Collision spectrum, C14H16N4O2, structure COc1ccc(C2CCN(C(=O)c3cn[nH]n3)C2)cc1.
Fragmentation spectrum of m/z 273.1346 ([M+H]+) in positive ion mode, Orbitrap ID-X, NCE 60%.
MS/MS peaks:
strong (>30%): 91.054 [C7H7+] 96.019 [C3H2N3O+] 121.065 [C8H9O+] 146.073 [C10H10O+]
medium (5-30%): 70.028 [C3H4NO+] 70.065 [C4H8N+] 105.070 [C8H9+] 107.049 [C7H7O+] 128.062 [C10H8+] 131.049 [C9H7O+] 144.057 [C10H8O+]
